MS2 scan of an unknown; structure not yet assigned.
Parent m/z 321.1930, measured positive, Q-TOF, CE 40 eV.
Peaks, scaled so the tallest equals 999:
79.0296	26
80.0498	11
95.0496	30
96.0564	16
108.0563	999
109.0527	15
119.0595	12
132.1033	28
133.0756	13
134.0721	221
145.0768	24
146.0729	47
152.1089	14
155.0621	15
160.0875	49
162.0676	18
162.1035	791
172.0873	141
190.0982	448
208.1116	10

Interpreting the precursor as [M+H]+ gives M = 321.1930 - 1.0073, i.e. 320.1857 Da.
Accurate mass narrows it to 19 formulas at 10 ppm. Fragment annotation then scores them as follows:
C14H29N2O4P -2.4 ppm, 97%
C16H24N4O3 +2.8 ppm, 99%
C14H21FN8 -5.0 ppm, 98%
C9H21FN10O2 +7.6 ppm, 97%
m/z 132.1033 is explained by C16H24N4O3 as C6H14NO2+; no subformula of C14H21FN8 matches it.
Formula C16H24N4O3 matches the most product ion signal (+2.8 ppm, 7 rings plus double bonds).
Explaining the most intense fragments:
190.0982 C10H12N3O+, loss of C6H13NO2
172.0873 C10H10N3+, loss of C6H15NO3
162.1035 C9H12N3+, loss of C7H13NO3
160.0875 C9H10N3+, loss of C7H15NO3
146.0729 C8H8N3+, loss of C8H17NO3
134.0721 C7H8N3+, loss of C9H17NO3
108.0563 C5H6N3+, loss of C11H19NO3
Give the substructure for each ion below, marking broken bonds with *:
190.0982 *C(=O)C1CCN(c2cnccn2)CC1
162.1035 *C1CCN(c2cnccn2)CC1
160.0875 *C1CCN(c2cnccn2)CC1
146.0729 *CCN(CC*)c1cnccn1
Verdict: n1ccnc(N2CCC(C(=O)N(CCC(=O)O)C(C)C)CC2)c1 (formula C16H24N4O3).
